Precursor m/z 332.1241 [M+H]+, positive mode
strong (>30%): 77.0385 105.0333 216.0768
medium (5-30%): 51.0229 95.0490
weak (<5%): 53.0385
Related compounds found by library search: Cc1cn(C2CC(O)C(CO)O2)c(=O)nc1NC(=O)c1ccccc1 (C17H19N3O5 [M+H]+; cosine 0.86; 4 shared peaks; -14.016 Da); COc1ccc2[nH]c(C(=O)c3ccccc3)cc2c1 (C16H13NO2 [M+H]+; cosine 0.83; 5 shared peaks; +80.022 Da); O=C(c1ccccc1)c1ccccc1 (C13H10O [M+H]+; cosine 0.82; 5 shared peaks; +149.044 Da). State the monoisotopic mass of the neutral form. 331.1168. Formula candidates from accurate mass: C16H17N3O5 (0.0 ppm), C12H21F3NO4P (+2.4 ppm), C10H23Cl2N5O3 (-2.9 ppm), C9H20ClF2N7S (+3.2 ppm), C17H18FN3OS (+4.1 ppm); 28 CHNOPSFCl formulas within 5 ppm. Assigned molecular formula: C16H17N3O5. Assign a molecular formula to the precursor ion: C16H18N3O5+. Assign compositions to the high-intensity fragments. 216.0768 C11H10N3O2+; 105.0333 C7H5O+; 77.0385 C6H5+. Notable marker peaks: 105.0333 = benzoyl; 77.0385 = phenyl. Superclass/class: Pyrimidine 2-deoxyribonucleosides. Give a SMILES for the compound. O=C(Nc1ccn(C2CC(O)C(CO)O2)c(=O)n1)c1ccccc1. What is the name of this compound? N4-Benzoyl-2'-deoxycytidine. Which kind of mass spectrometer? Orbitrap ID-X, MSn scans merged into one pseudo-MS2. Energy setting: NCE 15/20/40/60 merged.
